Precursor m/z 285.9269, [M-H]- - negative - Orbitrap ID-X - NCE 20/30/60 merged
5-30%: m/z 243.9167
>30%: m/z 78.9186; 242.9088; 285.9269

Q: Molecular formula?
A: C10H7BrClNO2
Q: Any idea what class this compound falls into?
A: Indoles and derivatives / Indoles
Q: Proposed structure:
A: CC(=O)Oc1c[nH]c2ccc(Br)c(Cl)c12
